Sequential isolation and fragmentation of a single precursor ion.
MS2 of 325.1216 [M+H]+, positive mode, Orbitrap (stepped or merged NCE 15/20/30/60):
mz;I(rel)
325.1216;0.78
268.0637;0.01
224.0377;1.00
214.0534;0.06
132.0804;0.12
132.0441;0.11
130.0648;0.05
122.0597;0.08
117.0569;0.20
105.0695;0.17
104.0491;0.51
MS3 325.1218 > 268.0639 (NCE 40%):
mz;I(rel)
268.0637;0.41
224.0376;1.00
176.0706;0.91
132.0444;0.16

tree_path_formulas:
C15H21N2O4S+ -(C3H7N)-> C12H14NO4S+
FORMULA	C15H20N2O4S
SMILES	CC1CN(C(=O)c2cccc(N3CCCS3(=O)=O)c2)CCO1
